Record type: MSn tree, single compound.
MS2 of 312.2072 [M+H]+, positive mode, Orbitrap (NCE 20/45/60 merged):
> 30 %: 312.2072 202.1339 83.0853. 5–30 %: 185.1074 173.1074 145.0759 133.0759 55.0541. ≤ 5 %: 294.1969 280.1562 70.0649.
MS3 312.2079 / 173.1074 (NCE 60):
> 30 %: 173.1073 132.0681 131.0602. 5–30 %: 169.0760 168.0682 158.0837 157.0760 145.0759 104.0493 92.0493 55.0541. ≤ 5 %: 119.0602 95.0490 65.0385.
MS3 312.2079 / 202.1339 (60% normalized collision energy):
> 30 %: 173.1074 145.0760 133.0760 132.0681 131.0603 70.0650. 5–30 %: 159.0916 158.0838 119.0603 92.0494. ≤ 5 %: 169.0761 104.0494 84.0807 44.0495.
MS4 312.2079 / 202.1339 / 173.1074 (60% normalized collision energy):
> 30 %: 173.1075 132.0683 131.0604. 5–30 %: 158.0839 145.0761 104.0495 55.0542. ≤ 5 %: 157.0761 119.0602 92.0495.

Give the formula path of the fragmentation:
C19H26N3O+, minus C8H13NO gives C11H13N2+
C19H26N3O+, minus C7H10O gives C12H16N3+, minus CH3N gives C11H13N2+
Predicted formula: C19H25N3O. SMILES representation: O=C(C1CCCCC1)N1CCCC(c2nc3ccccc3[nH]2)C1.
